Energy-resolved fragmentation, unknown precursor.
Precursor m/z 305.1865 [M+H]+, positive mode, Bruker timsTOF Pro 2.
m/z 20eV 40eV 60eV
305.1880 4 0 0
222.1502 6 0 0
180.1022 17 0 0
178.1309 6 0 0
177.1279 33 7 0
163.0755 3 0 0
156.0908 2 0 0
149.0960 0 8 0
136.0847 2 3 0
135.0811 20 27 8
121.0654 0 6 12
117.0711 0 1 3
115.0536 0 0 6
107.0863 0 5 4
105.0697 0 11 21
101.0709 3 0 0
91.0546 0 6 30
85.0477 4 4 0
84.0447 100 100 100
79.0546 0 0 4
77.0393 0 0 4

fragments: 180.1022 C10H14NO2+; 177.1279 C12H17O+; 135.0811 C9H11O+; 105.0697 C8H9+; 91.0546 C7H7+; 84.0447 C4H6NO+
formula: C17H24N2O3
smiles: Cc1ccc(C(C)C)c(OC(C)C(=O)NC2CNC(=O)C2)c1
name: 2-[5-methyl-2-(propan-2-yl)phenoxy]-N-(5-oxopyrrolidin-3-yl)propanamide
